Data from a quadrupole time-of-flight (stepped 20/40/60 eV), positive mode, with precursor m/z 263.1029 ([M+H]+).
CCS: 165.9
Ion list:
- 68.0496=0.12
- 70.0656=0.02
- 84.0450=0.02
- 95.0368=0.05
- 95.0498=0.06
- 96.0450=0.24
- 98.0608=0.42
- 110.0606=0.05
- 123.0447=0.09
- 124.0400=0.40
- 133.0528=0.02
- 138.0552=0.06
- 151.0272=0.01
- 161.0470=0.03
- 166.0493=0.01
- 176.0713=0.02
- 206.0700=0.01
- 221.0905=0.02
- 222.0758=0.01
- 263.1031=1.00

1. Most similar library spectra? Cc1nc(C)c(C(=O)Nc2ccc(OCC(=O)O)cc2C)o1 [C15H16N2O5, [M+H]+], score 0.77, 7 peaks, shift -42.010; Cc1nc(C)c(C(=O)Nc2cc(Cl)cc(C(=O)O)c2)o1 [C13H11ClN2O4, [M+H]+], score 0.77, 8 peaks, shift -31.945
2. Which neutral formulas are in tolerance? C13H14N2O4 (+1.0 ppm), C14H10N6 (-4.1 ppm), C16H13F3 (-5.0 ppm); 21 CHNOPSFCl formulas within 10 ppm
3. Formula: C13H14N2O4
4. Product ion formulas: 124.0400 C6H6NO2+; 98.0608 C5H8NO+; 96.0450 C5H6NO+
5. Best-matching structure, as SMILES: COc1ccc(O)c(NC(=O)c2oc(C)nc2C)c1
